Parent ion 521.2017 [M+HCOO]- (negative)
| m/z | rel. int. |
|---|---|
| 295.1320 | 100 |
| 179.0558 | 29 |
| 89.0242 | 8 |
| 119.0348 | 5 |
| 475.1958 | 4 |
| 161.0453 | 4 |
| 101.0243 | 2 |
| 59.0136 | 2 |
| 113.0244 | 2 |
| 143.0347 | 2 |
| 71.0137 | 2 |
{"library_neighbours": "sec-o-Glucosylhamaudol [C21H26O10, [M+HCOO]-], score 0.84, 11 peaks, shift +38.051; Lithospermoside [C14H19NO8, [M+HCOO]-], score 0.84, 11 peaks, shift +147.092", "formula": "C25H32O9", "class": "Diarylheptanoids / Linear diarylheptanoids", "np_class": "Shikimates and Phenylpropanoids > Diarylheptanoids > Linear diarylheptanoids", "name": "1,7-bis(4-hydroxyphenyl)-5-[(2R,3R,4S,5S,6R)-3,4,5-trihydroxy-6-(hydroxymethyl)oxan-2-yl]oxyheptan-3-one", "smiles": "O=C(CCc1ccc(O)cc1)CC(CCc1ccc(O)cc1)OC1OC(CO)C(O)C(O)C1O", "instrument": "Orbitrap ID-X", "collision_energy": "NCE 15"}
